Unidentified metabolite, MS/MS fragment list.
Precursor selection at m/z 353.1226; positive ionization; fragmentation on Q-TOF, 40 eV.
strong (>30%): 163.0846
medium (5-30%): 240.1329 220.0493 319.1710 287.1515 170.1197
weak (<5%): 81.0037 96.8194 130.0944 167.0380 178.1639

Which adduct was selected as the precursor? [M+Na]+
What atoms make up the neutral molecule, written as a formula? C16H18N4O4
Please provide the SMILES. c1(NC(=O)N2CC(NC(=O)C3CC3)C2)cc(-c2ccoc2C)on1
